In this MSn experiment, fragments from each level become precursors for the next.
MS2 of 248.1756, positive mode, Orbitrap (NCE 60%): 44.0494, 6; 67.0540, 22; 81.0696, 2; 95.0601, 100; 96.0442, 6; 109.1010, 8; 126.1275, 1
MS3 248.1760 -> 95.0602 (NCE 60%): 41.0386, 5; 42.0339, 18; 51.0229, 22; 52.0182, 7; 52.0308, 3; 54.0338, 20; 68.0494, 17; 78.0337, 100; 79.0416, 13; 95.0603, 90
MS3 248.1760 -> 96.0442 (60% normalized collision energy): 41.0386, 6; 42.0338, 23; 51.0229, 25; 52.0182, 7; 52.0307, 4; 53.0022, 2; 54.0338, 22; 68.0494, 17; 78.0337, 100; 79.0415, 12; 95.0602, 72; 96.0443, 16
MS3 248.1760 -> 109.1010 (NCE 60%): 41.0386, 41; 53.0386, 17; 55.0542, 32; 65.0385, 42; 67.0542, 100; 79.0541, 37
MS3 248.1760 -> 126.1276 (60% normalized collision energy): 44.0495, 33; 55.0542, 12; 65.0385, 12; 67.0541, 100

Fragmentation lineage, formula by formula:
C14H22N3O+ -(C9H15NO)-> C5H7N2+
C14H22N3O+ -(C9H16N2)-> C5H6NO+
C14H22N3O+ -(C6H9N3O)-> C8H13+
C14H22N3O+ -(C6H6N2O)-> C8H16N+
adduct: [M+H]+
formula: C14H21N3O
class: Organic nitrogen compounds > Organonitrogen compounds > N-arylamides
smiles: CC(N)C1CCC(C(=O)Nc2ccncc2)CC1
